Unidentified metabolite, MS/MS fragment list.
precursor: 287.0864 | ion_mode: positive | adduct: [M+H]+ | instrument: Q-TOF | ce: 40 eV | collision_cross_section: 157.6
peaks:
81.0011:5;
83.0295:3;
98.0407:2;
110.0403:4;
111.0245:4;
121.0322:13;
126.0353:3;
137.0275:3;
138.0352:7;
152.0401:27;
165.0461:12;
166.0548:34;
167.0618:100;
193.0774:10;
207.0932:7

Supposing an [M+H]+ ion, M works out to 287.0864 - 1.0073 = 286.0791 Da.
Elemental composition C12H15FN2O3S (+1.3 ppm, RDBE 6), picked from 45 formulas within 10 ppm.
My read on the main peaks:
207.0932 C11H12FN2O+, loss of CH4O2S
193.0774 C10H10FN2O+, loss of C2H6O2S
167.0618 C8H8FN2O+, loss of C4H8O2S
165.0461 C8H6FN2O+, loss of C4H10O2S
138.0352 C7H5FNO+, loss of C5H11NO2S
121.0322 C4H9O2S+, loss of C8H7FN2O
110.0403 C6H5FN+, loss of C6H11NO3S
81.0011 CH5O2S+, loss of C11H11FN2O
Suggested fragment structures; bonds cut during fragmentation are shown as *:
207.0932 *CC(C)N(C)c1nc2c(F)cccc2o1
193.0774 *C(C)N(C)c1nc2c(F)cccc2o1
167.0618 *N(C)c1nc2c(F)cccc2o1
165.0461 *N(C)c1nc2c(F)cccc2o1
Record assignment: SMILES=CC(CS(C)(=O)=O)N(C)c1nc2c(F)cccc2o1; formula=C12H15FN2O3S
